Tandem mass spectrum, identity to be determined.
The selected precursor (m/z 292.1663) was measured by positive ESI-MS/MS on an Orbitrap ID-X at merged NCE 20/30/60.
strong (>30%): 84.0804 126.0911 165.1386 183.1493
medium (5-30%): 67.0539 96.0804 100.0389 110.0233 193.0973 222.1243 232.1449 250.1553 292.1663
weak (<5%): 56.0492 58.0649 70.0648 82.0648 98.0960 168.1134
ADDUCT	[M+H]+
FORMULA	C15H21N3O3
SMILES	CC(=O)N(CC1CCCN1C(=O)Cc1ccon1)C1CC1
